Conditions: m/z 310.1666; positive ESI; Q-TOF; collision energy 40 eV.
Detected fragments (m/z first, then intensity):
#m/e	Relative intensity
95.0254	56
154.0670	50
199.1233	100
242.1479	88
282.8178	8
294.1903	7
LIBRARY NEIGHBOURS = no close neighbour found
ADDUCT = [M+H]+
FORMULA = C17H19N5O
PRECURSOR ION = C17H20N5O+
GROUPS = amide; benzene ring; imidazole; pyrazole
SMILES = Cc1cc(C)n(-c2ccc(C(C)NC(=O)c3cnc[nH]3)cc2)n1
